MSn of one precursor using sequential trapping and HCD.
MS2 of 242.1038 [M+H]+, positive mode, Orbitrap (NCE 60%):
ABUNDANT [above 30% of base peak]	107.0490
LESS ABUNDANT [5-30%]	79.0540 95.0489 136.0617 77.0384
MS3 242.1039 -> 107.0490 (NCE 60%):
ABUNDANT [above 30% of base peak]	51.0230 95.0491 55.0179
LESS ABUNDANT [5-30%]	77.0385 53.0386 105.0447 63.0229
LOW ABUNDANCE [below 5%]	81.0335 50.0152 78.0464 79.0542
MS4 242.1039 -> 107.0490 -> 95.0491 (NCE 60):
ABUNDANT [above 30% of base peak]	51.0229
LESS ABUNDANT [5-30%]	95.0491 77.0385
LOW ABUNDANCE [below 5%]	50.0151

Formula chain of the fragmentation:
C12H12N5O+ -(C5H5N5)-> C7H7O+ -(C)-> C6H7O+
1. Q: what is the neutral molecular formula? C12H11N5O
2. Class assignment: Purines and purine derivatives
3. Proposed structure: Oc1cccc(CNc2ncnc3nc[nH]c23)c1
